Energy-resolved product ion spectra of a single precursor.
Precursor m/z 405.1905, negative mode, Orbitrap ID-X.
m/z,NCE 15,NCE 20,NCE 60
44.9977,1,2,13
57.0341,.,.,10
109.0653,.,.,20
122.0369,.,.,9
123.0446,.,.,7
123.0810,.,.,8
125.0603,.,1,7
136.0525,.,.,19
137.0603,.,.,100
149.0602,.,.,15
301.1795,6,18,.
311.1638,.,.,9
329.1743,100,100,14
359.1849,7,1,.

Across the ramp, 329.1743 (C20H25O4-) is the base peak at the low end and 137.0603 (C8H9O2-) at the high end.
1. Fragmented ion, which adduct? [M+HCOO]-
2. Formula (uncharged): C21H28O5
3. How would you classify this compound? Steroids and steroid derivatives / Hydroxysteroids
4. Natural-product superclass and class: Terpenoids > Steroids > Pregnane steroids
5. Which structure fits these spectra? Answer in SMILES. CC12CCC(=O)C=C1CCC1C2C(=O)CC2(C)C1CCC2(O)C(=O)CO
6. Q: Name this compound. cortisone
7. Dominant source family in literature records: Hominidae
